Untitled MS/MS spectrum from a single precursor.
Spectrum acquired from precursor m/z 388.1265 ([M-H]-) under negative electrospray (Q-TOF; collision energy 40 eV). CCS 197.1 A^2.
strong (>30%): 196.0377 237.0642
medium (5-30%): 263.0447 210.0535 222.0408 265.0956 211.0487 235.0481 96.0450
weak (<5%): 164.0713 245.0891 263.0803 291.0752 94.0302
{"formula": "C20H18F3N3O2", "name": "N-[(furan-2-yl)methyl]-1-[7-(trifluoromethyl)quinolin-4-yl]pyrrolidine-2-carboxamide", "smiles": "O=C(NCc1ccco1)C1CCCN1c1ccnc2cc(C(F)(F)F)ccc12"}
